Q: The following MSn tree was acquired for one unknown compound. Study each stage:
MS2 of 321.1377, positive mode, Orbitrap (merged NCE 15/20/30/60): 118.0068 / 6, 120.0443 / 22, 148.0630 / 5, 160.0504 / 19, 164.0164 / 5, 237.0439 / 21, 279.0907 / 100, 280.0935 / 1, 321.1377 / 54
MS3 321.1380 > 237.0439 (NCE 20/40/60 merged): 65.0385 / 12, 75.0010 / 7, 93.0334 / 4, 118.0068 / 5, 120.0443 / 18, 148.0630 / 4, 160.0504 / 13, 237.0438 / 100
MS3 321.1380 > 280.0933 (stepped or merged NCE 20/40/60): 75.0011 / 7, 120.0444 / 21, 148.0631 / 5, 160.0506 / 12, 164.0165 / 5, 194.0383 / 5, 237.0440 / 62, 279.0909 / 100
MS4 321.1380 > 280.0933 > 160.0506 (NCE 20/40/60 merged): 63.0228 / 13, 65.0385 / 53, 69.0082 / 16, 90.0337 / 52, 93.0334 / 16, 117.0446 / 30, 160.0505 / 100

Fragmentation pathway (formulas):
C15H21N4O2S+ -(C6H12)-> C9H9N4O2S+
C15H21N4O2S+ -(H9S)-> C15H12N4O2+
Determine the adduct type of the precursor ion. [M+H]+. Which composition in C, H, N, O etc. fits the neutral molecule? C15H20N4O2S. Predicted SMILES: CCCSc1n[nH]c(=O)nc1Nc1ccccc1OC(C)C.
